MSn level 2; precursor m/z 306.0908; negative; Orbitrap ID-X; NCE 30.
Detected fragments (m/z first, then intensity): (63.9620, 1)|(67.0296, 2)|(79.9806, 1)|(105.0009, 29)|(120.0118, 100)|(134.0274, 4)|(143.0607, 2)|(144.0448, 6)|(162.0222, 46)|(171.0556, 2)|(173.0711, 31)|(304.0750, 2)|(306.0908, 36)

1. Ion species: [M-H]-
2. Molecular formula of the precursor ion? C14H16N3O3S-
3. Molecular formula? C14H17N3O3S
4. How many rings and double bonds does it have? 8
5. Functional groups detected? alcohol; sulfonamide; benzene ring; pyrazole
6. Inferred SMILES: O=S(=O)(NCC(O)c1ccc(-n2cccn2)cc1)C1CC1
7. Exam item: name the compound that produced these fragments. N-{2-hydroxy-2-[4-(1H-pyrazol-1-yl)phenyl]ethyl}cyclopropanesulfonamide
